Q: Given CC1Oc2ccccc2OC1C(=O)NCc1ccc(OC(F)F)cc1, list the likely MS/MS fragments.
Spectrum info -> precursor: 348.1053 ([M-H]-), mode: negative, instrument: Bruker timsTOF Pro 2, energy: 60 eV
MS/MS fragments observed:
196.0793 6
143.0298 7
134.0382 4
110.0194 2
109.0296 100
108.0219 83
93.0357 4
91.0197 14
80.0277 4
Collision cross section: 193.8
